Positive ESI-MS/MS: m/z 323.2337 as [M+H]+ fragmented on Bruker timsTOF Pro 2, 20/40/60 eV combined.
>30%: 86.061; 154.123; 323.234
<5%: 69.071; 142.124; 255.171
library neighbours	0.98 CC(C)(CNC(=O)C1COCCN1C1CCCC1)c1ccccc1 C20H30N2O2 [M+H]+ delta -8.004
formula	C18H30N2O3
fragments	154.123 C9H16NO+, 142.124 C8H16NO+, 86.061 C4H8NO+
smiles	CC1(C)CN(C(=O)C2COCCN2C2CCCC2)C2COCC21
